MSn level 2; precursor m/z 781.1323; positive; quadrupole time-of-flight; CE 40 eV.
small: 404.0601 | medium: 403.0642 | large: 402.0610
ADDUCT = [2M+Na]+
FORMULA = C18H18FNO3S2
